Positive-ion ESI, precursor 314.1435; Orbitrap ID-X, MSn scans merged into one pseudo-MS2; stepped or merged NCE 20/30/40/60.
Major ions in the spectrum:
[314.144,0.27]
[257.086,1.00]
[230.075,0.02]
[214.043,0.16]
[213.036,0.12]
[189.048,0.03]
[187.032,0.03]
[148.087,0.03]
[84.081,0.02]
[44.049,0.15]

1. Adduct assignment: [M+H]+
2. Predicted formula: C16H19N5S
3. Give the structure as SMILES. Cc1cc(C)c2c(n1)sc1c(N3CCN(C)CC3)ncnc12
4. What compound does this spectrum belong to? 7,9-dimethyl-4-(4-methylpiperazino)pyrido[3',2':4,5]thieno[3,2-d]pyrimidine
